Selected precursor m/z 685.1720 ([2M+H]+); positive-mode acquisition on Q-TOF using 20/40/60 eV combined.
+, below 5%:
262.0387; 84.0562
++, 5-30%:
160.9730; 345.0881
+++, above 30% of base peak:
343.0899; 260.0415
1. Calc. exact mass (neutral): 342.0820
2. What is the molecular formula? C13H18N4O3S2
3. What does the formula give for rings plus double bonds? 7
4. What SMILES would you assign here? C1(OC)CC(c2nncn2C)N(S(=O)(=O)c2ccc(C)s2)C1
